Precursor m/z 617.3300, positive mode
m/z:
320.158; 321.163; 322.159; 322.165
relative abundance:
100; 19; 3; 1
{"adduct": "[2M+Na]+", "formula": "C14H23N3O4", "precursor_ion": "C28H46N6NaO8+", "instrument": "Bruker timsTOF Pro 2", "collision_energy": "stepped 20/40/60 eV", "ccs": "228.0"}
